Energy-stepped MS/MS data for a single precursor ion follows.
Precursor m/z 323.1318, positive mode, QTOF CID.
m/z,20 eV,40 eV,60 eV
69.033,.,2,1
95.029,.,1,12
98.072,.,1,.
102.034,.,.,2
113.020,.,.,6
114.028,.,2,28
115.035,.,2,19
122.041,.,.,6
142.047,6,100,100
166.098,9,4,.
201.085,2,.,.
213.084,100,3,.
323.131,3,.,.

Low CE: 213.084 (C10H11F2N2O+) most intense. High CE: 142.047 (C7H6F2N+) most intense.
{"adduct": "[M+H]+", "fragments": "213.084 C10H11F2N2O+, 142.047 C7H6F2N+, 115.035 C6H5F2+, 95.029 C6H4F+", "formula": "C15H16F2N4O2", "smiles": "CN(CC(=O)Nc1cc(F)cc(F)c1)Cc1noc(C2CC2)n1"}
